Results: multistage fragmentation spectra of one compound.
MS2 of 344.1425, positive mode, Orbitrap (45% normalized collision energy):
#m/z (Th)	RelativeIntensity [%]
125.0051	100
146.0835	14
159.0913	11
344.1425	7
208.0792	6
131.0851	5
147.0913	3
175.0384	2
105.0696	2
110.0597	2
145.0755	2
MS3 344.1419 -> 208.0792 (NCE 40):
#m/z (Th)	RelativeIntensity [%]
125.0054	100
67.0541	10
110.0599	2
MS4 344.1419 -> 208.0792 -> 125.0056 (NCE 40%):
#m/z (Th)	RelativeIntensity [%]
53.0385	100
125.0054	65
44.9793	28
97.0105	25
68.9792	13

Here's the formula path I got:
C18H22N3O2S+ -(C7H8N2O)-> C11H14NOS+ -(C5H9N)-> C6H5OS+
{"adduct": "[M+H]+", "formula": "C18H21N3O2S", "smiles": "C1(COc2ccc(C3CC3)nn2)CCN(C(=O)c2cc(C)cs2)C1", "name": "3-cyclopropyl-6-{[1-(4-methylthiophene-2-carbonyl)pyrrolidin-3-yl]methoxy}pyridazine"}
